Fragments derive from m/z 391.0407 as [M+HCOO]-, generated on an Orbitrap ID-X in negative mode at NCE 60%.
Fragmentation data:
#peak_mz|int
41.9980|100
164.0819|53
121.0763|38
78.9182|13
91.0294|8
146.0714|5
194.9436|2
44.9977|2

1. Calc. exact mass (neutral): 346.0429
2. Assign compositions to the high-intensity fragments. 164.0819 C8H10N3O-, 121.0763 C7H9N2-, 41.9980 CNO-
3. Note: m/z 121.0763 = C7H9N2-
4. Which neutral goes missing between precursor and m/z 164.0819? C8H6BrNO2
5. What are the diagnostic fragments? 78.9182 = bromide, 41.9980 = cyanate
6. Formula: C15H15BrN4O
7. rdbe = 10
8. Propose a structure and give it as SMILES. O=C(NN=Cc1ccc(Br)cc1)c1n[nH]c2c1CCCC2
